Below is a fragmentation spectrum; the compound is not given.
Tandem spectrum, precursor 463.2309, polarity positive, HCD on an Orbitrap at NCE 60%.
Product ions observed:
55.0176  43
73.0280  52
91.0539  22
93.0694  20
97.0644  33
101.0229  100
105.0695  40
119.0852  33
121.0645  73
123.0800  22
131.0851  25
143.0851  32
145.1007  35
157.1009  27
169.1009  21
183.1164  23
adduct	[M+H]+
formula	C25H34O8
smiles	CC12CCC(=O)C=C1CCC1C2C(O)CC2(C)C1CCC2(O)C(=O)COC(=O)CCC(=O)O
name	hydrocortisone hemisuccinate
